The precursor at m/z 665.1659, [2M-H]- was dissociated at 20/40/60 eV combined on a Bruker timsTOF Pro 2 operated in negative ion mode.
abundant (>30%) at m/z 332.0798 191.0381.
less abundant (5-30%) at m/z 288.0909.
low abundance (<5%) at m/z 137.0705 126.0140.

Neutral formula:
C16H16ClN3O3
Peak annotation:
288.0909 C15H15ClN3O-, 191.0381 C10H8ClN2-
Ring/double-bond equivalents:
10
What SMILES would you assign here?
Cc1c(C(=O)N2CCCC2C(=O)O)cnn1-c1cccc(Cl)c1
